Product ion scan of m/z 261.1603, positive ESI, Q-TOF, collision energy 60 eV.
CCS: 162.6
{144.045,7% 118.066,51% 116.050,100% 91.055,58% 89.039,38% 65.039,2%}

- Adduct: [M+H]+
- Composition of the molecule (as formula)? C15H20N2O2
- Which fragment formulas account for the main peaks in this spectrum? 144.045 C9H6NO+; 118.066 C8H8N+; 116.050 C8H6N+
- SMILES: CC(C)C(C)(CO)NC(=O)c1ccc2[nH]ccc2c1
